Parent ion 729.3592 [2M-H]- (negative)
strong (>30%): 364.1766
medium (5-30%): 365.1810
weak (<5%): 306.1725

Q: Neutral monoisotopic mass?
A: 365.1838
Q: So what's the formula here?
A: C19H27NO6
Q: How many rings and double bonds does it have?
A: 7
Q: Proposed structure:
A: CCOc1cc(C(=O)N2CCOCC2CC(C)C)ccc1OCC(=O)O
Q: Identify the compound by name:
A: 2-{2-ethoxy-4-[3-(2-methylpropyl)morpholine-4-carbonyl]phenoxy}acetic acid
Q: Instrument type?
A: Bruker timsTOF Pro 2
Q: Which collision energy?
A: 20 eV
Q: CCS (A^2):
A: 265.2
